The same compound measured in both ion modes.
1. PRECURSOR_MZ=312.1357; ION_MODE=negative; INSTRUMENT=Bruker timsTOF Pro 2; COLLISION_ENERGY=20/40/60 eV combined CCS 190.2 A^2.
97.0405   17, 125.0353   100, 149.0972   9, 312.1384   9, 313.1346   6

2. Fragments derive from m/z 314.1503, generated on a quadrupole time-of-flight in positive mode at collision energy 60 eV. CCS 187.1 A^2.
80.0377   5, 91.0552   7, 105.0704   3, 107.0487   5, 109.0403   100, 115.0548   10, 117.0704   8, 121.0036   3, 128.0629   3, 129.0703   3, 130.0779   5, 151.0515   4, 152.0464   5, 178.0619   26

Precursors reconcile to 313.1430 from 312.1357 as [M-H]-; 313.1430 from 314.1503 as [M+H]+.
Question: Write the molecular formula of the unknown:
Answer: C17H19N3O3
Question: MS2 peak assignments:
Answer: from the [M+H]+ precursor, 178.0619 C8H8N3O2+, 117.0704 C9H9+, 115.0548 C9H7+, 109.0403 C5H5N2O+, 91.0552 C7H7+
Question: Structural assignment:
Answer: Cn1nc(C(=O)O)cc1C(=O)NC1CC(C)(c2ccccc2)C1
Question: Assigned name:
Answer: 1-methyl-5-[(3-methyl-3-phenylcyclobutyl)carbamoyl]-1H-pyrazole-3-carboxylic acid
